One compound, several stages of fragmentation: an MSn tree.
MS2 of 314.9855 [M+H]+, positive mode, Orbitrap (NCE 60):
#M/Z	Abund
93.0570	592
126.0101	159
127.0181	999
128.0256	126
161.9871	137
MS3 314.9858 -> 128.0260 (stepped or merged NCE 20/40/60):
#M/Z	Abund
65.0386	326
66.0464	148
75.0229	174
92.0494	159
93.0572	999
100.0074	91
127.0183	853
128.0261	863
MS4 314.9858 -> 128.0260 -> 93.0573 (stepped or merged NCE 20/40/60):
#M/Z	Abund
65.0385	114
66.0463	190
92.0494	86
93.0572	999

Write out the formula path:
C13H10Cl3N2O+ -(C7H3Cl2NO)-> C6H7ClN+ -(Cl)-> C6H7N+
Q: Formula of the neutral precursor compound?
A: C13H9Cl3N2O
Q: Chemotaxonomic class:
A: Halobenzenes
Q: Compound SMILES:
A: O=C(Nc1ccc(Cl)cc1)Nc1ccc(Cl)c(Cl)c1
Q: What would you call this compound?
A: Triclocarban
